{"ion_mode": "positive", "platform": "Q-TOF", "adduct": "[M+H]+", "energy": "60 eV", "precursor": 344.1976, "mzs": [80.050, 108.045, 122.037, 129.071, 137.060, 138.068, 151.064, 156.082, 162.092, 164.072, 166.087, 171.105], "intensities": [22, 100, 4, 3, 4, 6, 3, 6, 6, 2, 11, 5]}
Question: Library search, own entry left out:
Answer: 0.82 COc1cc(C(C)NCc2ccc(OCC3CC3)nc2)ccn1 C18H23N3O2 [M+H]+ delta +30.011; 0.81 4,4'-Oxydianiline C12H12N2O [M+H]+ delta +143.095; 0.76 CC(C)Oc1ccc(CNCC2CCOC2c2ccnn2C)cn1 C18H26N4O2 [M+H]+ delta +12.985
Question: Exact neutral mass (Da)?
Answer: 343.1896
Question: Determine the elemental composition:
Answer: C19H25N3O3
Question: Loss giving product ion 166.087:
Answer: C10H14N2O
Question: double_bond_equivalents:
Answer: 9
Question: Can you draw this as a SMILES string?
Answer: COc1cc(OC)cc(N2CCC(NC(=O)c3cccn3C)CC2)c1
